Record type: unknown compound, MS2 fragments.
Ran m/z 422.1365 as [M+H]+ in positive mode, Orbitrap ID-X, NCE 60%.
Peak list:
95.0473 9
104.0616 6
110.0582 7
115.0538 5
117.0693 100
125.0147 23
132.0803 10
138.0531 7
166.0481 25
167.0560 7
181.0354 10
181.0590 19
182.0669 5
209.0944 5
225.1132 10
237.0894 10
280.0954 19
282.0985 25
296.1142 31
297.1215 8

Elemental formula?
C22H20ClN5O2
Canonical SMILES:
Cn1c(=O)[nH]c(=O)c2c1nc(N1CCc3ccccc3C1)n2Cc1ccccc1Cl
